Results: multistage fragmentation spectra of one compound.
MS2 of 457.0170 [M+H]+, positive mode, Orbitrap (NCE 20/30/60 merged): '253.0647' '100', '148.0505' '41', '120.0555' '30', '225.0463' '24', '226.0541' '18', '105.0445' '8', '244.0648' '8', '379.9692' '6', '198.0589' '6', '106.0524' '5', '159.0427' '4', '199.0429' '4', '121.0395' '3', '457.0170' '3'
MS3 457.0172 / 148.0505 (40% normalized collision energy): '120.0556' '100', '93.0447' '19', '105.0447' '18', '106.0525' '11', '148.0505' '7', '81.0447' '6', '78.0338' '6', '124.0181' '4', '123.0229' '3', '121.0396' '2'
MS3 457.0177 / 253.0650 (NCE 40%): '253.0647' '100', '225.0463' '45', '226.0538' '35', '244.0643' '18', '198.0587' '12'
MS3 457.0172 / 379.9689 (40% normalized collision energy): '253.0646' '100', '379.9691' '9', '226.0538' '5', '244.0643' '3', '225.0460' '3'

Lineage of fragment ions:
C16H15FIN4O3+, minus C9H9FINO2 gives C7H6N3O+
C16H15FIN4O3+, minus C2H7NO2 gives C14H8FIN3O+
{"formula": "C16H14FIN4O3", "class": "Organoheterocyclic compounds / Imidazopyridines", "smiles": "O=C(NOCCO)c1ccc2cncn2c1Nc1ccc(I)cc1F"}
